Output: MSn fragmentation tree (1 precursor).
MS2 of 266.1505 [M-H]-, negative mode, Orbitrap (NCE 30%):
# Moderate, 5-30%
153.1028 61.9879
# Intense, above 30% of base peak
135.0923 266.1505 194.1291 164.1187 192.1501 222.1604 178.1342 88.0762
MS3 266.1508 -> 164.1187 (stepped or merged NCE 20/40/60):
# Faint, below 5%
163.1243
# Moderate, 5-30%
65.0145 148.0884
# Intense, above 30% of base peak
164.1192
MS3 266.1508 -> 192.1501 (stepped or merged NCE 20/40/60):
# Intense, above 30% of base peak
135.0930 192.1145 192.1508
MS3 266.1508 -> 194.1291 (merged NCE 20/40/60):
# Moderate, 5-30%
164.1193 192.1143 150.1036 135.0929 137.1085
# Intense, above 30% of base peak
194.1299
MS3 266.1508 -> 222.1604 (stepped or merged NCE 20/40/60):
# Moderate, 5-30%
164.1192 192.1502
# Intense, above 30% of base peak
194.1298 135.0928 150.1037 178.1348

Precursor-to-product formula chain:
C13H20N3O3- -(C4H6O3)-> C9H14N3-
C13H20N3O3- -(C2H2O3)-> C11H18N3-
C13H20N3O3- -(C3H4O2)-> C10H16N3O-
C13H20N3O3- -(CO2)-> C12H20N3O-
1. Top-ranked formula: C13H21N3O3
2. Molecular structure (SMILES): CCN(CCO)c1cc(C(C)(C)C)nc(C(=O)O)n1
